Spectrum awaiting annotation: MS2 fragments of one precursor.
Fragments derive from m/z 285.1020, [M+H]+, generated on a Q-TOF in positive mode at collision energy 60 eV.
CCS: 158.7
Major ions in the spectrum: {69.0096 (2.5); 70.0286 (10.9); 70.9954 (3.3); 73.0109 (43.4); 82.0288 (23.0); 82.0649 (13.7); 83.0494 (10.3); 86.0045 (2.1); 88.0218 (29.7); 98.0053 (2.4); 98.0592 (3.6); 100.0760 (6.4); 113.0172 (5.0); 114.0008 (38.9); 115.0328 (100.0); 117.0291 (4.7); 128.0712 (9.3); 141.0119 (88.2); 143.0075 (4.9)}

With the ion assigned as [M+H]+, the free molecule has mass 285.1020 - 1.0073 = 284.0947.
How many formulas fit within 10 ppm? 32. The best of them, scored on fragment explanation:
C11H16N4O3S +1.5 ppm, 98%
C8H17FN4O4S -2.6 ppm, 76%
C9H18FN2O5P +3.5 ppm, 69%
C9H21N2O4PS -4.4 ppm, 77%
C9H13FN8S -7.3 ppm, 83%
C11H16N4O3S accounts for m/z 128.0712 as C6H10NO2+, something the runner-up C9H13FN8S cannot do.
Of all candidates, C11H16N4O3S explains the product ions best (+1.5 ppm, RDBE 6).
Fragment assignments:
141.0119 C5H5N2OS+, loss of C6H12N2O2
128.0712 C6H10NO2+, loss of C5H7N3OS
115.0328 C4H7N2S+, loss of C7H10N2O3
83.0494 C5H7O+, loss of C6H10N4O2S
82.0649 C5H8N+, loss of C6H9N3O3S
82.0288 C4H4NO+, loss of C7H13N3O2S
70.0286 C3H4NO+, loss of C8H13N3O2S
Pieces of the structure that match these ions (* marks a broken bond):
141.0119 *C(=O)Nc1nc(C)cs1
128.0712 *CC1CCC(C(N)=O)O1
115.0328 *Nc1nc(C)cs1
83.0494 *CC1CCC(*)O1
Record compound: 5-({[(4-methyl-1,3-thiazol-2-yl)carbamoyl]amino}methyl)oxolane-2-carboxamide [C11H16N4O3S] C1(CNC(=O)Nc2nc(C)cs2)CCC(C(N)=O)O1
